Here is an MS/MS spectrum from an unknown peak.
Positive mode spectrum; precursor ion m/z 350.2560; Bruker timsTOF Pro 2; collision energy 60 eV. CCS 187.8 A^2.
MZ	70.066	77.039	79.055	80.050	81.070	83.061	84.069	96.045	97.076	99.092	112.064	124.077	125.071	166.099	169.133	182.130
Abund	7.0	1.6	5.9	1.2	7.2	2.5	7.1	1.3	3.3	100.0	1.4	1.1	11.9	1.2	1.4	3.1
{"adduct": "[M+H]+", "precursor_ion": "C18H32N5O2+", "fragments": "125.071 C6H9N2O+, 99.092 C5H11N2+, 84.069 C4H8N2+, 81.070 C6H9+, 70.066 C4H8N+", "formula": "C18H31N5O2", "rdbe": "6", "smiles": "Cc1cc(CN2CCN(C(=O)NCC3(N(C)C)CCCC3)CC2)no1"}
